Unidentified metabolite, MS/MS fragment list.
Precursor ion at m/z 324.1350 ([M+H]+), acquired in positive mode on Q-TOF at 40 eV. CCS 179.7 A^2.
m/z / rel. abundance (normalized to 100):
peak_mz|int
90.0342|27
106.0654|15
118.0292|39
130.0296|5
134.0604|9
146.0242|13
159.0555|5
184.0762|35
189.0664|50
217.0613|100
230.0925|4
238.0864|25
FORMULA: C18H17N3O3
SMILES: COCc1nnc(-c2cccc(C(=O)N(C)c3ccccc3)c2)o1
NAME: 3-[5-(methoxymethyl)-1,3,4-oxadiazol-2-yl]-N-methyl-N-phenylbenzamide
